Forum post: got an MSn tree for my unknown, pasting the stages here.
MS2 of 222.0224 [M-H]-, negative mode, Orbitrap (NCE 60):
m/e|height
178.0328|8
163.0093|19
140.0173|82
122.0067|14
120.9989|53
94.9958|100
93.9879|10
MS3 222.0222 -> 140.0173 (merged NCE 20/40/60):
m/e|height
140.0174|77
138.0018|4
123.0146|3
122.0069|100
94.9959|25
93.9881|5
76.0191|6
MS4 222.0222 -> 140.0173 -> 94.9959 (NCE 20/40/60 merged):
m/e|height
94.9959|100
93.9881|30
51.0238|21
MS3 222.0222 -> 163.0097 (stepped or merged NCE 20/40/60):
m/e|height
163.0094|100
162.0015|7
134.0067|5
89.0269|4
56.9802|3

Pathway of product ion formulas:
C10H8NO3S- -(C4H2O2)-> C6H6NOS- -(CH3NO)-> C5H3S-
C10H8NO3S- -(C2H3O2)-> C8H5NOS-
{"formula": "C10H9NO3S", "smiles": "CC1Sc2ccc(C(=O)O)cc2NC1=O", "name": "2-methyl-3-oxo-3,4-dihydro-2H-1,4-benzothiazine-6-carboxylic acid"}
